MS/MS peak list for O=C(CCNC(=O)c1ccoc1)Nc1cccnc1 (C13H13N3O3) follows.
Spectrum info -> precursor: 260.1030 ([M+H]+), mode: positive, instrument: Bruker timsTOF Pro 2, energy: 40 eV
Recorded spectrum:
#MZ;Intensity;Ion
78.0334;35;C5H4N+
95.0130;999;C5H3O2+
95.0606;350;C5H7N2+
96.0445;51;C5H6NO+
112.0401;30;C5H6NO2+
121.0392;24;C6H5N2O+
149.0714;185;C8H9N2O+
